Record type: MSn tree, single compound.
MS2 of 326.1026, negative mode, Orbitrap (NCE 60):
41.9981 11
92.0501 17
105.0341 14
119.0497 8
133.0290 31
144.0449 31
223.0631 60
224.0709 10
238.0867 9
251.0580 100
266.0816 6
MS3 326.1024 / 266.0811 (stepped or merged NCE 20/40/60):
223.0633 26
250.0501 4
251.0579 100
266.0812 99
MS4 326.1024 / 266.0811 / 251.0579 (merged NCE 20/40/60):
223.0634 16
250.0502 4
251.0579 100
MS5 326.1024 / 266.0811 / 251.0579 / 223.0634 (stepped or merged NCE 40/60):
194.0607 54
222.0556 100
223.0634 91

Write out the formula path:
C18H16NO5-, minus C2H4O2 gives C16H12NO3-, minus CH3 gives C15H9NO3-, minus CO gives C14H9NO2-
Adduct	[M-H]-
Formula	C18H17NO5
Class	Phenylpropanoids and polyketides > Cinnamic acids and derivatives > Cinnamic acid amides
Smiles	COc1ccc(C=CC(=O)Nc2ccccc2C(=O)O)cc1OC
Name	tranilast
